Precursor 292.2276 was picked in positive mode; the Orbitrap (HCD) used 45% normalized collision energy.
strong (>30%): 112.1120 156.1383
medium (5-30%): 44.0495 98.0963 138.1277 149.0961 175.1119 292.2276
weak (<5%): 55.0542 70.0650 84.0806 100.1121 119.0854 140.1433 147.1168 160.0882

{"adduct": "[M+H]+", "neutral_mass": "291.2198", "precursor_ion": "C18H30NO2+", "fragments": "175.1119 C12H15O+; 156.1383 C9H18NO+; 149.0961 C10H13O+; 147.1168 C11H15+; 138.1277 C9H16N+; 112.1120 C7H14N+; 98.0963 C6H12N+; 44.0495 C2H6N+", "diagnostic_ions": "84.0806 = tetrahydropyridinium (piperidine type)", "formula": "C18H29NO2", "rdbe": "5", "groups": "alcohol; tertiary amine; benzene ring; piperidine", "smiles": "Cc1cc(C)c(C)c(OCC(O)CN2CCCCC2C)c1"}
